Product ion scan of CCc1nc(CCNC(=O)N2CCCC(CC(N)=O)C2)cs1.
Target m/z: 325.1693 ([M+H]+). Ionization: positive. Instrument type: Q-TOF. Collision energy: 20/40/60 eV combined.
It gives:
Intense at m/z 126.092,140.054,143.119,183.060.
Moderate at m/z 85.011,125.030,325.170.
Faint at m/z 81.071,124.077,169.098.
CCS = 175.9
